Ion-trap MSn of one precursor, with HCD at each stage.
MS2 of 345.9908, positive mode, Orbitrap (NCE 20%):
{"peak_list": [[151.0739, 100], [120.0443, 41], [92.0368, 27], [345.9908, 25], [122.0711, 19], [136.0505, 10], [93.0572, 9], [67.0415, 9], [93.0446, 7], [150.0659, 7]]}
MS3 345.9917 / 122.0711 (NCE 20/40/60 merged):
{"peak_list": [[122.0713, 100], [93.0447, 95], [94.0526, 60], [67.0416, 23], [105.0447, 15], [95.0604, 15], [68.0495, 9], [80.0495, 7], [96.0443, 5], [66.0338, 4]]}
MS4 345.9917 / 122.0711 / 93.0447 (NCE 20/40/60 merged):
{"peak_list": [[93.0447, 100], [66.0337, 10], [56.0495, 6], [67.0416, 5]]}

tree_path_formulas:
C13H11Cl3N3O2+, minus C7H3Cl3O2 gives C6H8N3+, minus CH3N gives C5H5N2+
Question: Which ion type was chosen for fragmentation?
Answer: [M+H]+
Question: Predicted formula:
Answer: C13H10Cl3N3O2
Question: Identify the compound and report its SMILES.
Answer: O=C(COc1c(Cl)cc(Cl)cc1Cl)NN=Cc1ccc[nH]1
